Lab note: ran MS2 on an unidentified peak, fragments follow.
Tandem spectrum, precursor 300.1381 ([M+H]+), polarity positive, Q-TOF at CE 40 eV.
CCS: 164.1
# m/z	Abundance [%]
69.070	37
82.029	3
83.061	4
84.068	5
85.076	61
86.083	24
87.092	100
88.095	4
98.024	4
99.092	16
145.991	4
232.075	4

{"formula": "C13H21N3O3S", "smiles": "CC(C)=CCN1CCN(S(=O)(=O)Cc2ccon2)CC1"}
